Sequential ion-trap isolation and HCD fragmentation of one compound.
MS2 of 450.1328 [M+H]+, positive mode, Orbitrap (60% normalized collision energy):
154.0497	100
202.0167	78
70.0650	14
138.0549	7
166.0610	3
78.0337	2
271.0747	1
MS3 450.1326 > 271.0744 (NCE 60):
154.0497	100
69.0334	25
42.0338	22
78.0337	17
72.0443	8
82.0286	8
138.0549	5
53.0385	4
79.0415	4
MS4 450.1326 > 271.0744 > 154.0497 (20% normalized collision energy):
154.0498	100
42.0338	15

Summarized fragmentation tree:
C20H24N3O7S+ -(C9H9NO3)-> C11H15N2O4S+
{"formula": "C20H23N3O7S", "smiles": "O=S(=O)(c1cc(C(=O)OC)n(C)c1)N1CCCC1C(=O)Nc1ccc2c(c1)OCCO2"}
